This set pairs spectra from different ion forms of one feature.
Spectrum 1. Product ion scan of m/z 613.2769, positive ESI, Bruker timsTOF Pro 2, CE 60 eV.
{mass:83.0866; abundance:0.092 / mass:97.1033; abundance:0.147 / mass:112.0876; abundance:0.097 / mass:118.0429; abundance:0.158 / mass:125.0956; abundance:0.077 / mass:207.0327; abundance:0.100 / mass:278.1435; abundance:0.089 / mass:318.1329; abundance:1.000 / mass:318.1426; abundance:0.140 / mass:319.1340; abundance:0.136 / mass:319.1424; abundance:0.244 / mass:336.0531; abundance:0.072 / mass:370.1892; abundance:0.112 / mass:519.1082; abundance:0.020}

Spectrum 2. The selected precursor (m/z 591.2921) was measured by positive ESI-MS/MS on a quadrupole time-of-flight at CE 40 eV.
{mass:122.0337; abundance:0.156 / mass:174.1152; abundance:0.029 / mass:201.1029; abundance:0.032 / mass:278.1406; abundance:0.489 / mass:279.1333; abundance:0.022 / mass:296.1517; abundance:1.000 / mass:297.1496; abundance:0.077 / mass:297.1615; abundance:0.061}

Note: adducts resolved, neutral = 295.1438 from 613.2769 as [2M+Na]+; 295.1424 from 591.2921 as [2M+H]+.
Best-fit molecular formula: C16H17N5O. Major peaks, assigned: from the [2M+H]+ precursor, 296.1517 C16H18N5O+; 278.1406 C16H16N5+; 201.1029 C12H13N2O+; 122.0337 C5H4N3O+. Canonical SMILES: CCCn1ccc2cc(NC(=O)c3nccnc3N)ccc21.
